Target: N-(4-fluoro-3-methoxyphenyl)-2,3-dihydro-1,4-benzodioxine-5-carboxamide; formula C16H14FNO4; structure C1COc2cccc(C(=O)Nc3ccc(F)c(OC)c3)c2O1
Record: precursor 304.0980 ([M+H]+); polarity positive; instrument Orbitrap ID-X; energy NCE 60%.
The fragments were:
+++ (> 30 %): 163.039 | ++ (5–30 %): 79.054; 107.012; 107.049 | + (≤ 5 %): 91.054; 121.028; 135.044; 140.050
